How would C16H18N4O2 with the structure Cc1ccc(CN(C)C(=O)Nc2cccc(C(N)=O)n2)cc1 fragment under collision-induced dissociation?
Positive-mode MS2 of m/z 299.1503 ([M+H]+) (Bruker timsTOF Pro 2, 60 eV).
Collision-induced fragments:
strong (>30%): 77.0388 79.0545 105.0702
medium (5-30%): 91.0295 103.0546 119.0242
Collision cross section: 171.2
